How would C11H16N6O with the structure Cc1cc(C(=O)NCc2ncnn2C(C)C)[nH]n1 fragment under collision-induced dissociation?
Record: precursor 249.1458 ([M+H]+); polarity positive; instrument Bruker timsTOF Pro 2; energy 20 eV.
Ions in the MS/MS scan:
249.1463[492] | 231.1359[72] | 207.0994[991] | 190.0726[26] | 189.0889[1000] | 141.1135[65] | 124.0874[148] | 109.0400[353]
108.0560[62] | 99.0666[31] | 82.0408[53]
